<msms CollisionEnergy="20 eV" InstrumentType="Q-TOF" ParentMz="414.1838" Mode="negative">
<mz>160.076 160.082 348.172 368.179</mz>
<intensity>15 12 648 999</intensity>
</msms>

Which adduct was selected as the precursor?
[M+HCOO]-
Assigned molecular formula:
C21H24FN3O2
Neutral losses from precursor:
CH2O2 (formic acid from the adduct) to 368.179
Count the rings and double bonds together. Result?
11
SMILES:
C1(NC(=O)C(C)Cc2ccccc2F)CCN(C(=O)c2ccncc2)CC1
